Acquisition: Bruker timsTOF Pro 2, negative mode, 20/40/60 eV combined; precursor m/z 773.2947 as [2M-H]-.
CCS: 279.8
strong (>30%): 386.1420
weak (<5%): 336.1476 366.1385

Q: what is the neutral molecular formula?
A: C19H19F2N5O2
Q: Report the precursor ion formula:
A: C38H37F4N10O4-
Q: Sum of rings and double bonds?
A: 12
